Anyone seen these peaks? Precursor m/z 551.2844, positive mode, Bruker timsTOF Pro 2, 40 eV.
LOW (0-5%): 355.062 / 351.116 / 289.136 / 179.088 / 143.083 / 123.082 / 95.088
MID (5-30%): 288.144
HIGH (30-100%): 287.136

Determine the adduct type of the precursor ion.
[2M+Na]+
What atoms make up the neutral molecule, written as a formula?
C14H20N2O3
Q: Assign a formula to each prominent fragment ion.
123.082 C8H11O+
Molecular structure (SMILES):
C1(=O)NC(=O)CC1N(CC)C(=O)C1=CCCCCC1
